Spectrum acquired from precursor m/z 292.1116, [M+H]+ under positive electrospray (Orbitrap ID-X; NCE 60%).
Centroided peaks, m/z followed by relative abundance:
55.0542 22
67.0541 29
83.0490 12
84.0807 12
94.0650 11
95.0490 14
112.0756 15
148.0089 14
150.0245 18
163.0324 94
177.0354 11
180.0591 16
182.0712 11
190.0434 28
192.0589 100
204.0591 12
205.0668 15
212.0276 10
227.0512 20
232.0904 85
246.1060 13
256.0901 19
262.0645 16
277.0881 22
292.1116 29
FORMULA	C14H17N3O2S
SMILES	CCc1cc2c(N3CC(C)C(C(=O)O)C3)ncnc2s1
